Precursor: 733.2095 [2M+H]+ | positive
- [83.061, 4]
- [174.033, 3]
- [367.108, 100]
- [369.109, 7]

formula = C15H18N4O5S
fragments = 174.033 C5H8N3O2S+; 83.061 C4H7N2+
smiles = Cn1cnc(S(=O)(=O)NCC(=O)Nc2ccc3c(c2)OCCCO3)c1
instrument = Bruker timsTOF Pro 2
collision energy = 40 eV
ccs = 244.3
